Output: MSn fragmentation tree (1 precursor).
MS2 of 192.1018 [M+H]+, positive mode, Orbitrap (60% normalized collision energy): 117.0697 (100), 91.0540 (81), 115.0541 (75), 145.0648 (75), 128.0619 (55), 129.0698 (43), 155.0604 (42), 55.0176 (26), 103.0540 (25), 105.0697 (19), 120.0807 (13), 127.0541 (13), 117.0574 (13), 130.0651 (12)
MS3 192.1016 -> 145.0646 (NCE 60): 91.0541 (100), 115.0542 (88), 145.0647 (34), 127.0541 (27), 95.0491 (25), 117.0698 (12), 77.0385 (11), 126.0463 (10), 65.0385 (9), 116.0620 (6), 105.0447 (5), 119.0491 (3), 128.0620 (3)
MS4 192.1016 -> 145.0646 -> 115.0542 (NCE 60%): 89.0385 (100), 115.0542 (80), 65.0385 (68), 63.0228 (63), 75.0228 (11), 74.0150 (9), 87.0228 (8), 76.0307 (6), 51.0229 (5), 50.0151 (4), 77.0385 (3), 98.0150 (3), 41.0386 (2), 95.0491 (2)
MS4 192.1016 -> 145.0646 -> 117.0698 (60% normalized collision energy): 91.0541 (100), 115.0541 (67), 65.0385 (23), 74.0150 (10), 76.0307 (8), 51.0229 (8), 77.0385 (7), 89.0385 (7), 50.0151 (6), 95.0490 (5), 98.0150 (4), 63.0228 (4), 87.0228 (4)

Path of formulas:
C11H14NO2+ -(CH5NO)-> C10H9O+ -(CH2O)-> C9H7+
C11H14NO2+ -(CH5NO)-> C10H9O+ -(CO)-> C9H9+
FORMULA	C11H13NO2
SMILES	O=C(O)C1CNCC1c1ccccc1
